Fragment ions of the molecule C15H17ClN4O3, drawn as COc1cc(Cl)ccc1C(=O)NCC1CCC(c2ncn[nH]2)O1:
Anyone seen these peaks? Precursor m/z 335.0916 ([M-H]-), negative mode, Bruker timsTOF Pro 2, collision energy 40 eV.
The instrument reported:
196.0170 (100, C9H7ClNO2-), 170.0014 (54, C7H5ClNO2-), 252.0427 (25, C12H11ClNO3-), 108.0564 (24, C5H6N3-), 126.9953 (22, C6H4ClO-), 151.9907 (14, C7H3ClNO-), 208.0171 (12, C10H7ClNO2-), 209.0237 (6), 187.0633 (4), 335.0922 (3, C15H16ClN4O3-), 224.0475 (2, C11H11ClNO2-)
CCS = 174.8
